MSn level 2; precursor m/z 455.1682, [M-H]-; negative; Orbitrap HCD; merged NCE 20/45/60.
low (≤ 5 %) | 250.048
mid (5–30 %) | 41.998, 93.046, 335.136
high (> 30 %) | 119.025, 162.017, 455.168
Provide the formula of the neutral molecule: C24H23F3N4O2. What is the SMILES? O=C(Nc1cccnc1)N1CCC(Cc2cccc(Oc3ccc(C(F)(F)F)cn3)c2)CC1.
